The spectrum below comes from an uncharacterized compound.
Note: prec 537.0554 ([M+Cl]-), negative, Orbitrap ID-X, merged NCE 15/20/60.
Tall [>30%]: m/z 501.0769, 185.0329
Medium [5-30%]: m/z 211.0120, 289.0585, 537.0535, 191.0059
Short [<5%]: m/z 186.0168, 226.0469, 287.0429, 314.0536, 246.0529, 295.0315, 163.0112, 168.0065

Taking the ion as [M+Cl]-, the neutral mass is 537.0554 - 34.9694 = 502.0860 Da.
Taking C24H12F6N4O2 from the 286 candidates at 5 ppm (-0.9 ppm error, RDBE 18).
Annotated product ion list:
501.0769 C24H11F6N4O2-, loss of hydrogen chloride (ClH)
211.0120 C9H2F3N2O-, loss of C15H10ClF3N2O
191.0059 C9HF2N2O-, loss of C15H11ClF4N2O
186.0168 C8H3F3NO-, loss of C16H9ClF3N3O
185.0329 C8H4F3N2-, loss of C16H8ClF3N2O2
Our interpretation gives DJ-V-159 (C24H12F6N4O2): FC(F)(F)c1cc(NC(=O)c2cccc(C(=O)Nc3ccc(C#N)c(C(F)(F)F)c3)c2)ccc1C#N
